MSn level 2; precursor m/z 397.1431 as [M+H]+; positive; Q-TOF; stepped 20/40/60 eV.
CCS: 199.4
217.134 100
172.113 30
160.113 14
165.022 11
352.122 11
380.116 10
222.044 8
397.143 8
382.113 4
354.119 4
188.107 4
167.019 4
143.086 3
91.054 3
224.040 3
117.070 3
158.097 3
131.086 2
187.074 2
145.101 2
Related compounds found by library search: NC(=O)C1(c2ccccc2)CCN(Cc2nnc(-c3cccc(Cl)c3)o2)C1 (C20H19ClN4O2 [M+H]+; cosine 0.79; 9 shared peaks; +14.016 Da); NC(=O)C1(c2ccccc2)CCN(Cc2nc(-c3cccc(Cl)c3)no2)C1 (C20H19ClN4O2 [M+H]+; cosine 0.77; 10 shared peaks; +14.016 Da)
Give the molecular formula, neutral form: C21H21ClN4O2
Neutral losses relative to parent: CH3NO (formamide (or NH3 + CO)) to 352.122
DBE: 13
Structure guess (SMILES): NC(=O)C1(c2ccccc2)CCN(Cc2nc(-c3cccc(Cl)c3)no2)CC1
